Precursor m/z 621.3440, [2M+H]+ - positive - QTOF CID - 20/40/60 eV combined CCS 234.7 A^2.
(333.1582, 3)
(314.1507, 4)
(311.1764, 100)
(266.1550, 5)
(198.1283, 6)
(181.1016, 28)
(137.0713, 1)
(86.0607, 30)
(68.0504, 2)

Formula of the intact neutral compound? C19H22N2O2. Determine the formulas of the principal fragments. 311.1764 C19H23N2O2+; 266.1550 C18H20NO+; 198.1283 C14H16N+; 181.1016 C14H13+; 86.0607 C4H8NO+. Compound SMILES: Cc1cccc(-c2cccc(CNC(=O)C3CC(O)CN3)c2)c1.
